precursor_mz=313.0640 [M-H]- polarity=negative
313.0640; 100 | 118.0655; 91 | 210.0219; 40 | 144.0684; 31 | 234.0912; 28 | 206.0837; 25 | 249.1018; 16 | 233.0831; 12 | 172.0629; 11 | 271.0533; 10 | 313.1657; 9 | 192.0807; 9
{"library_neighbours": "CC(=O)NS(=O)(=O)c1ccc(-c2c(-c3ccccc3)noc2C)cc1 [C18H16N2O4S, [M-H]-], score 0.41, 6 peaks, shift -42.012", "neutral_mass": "314.0725", "candidate_formulas": "C10H16ClF5O3 (+1.5 ppm), C11H21Cl2N2O2P (-1.6 ppm), C14H16F2N2S2 (-3.2 ppm), C16H14N2O3S (-3.9 ppm); 35 CHNOPSFCl formulas within 5 ppm", "formula": "C16H14N2O3S", "fragments": "271.0533 C14H11N2O2S-, 234.0912 C16H12NO-, 233.0831 C16H11NO-, 192.0807 C14H10N-, 118.0655 C8H8N-", "class": "Benzenesulfonamides", "smiles": "Cc1onc(-c2ccccc2)c1-c1ccc(S(N)(=O)=O)cc1", "name": "Valdecoxib", "instrument": "Orbitrap ID-X", "collision_energy": "NCE 30%"}
